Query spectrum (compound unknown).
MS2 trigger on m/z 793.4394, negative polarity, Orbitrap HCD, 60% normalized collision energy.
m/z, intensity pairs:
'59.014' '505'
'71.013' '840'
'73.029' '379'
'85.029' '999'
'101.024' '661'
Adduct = [M-H]-
Formula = C42H66O14
Np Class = Terpenoids > Triterpenoids > Ursane and Taraxastane triterpenoids
Smiles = CC1CCC2(C(=O)O)CCC3(C(=O)O)C(=CCC4C5(C)CCC(OC6OC(C)C(O)C(OC7OC(CO)C(O)C(O)C7O)C6O)C(C)(C)C5CCC43C)C2C1C
Name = Quinovic acid glycoside 2
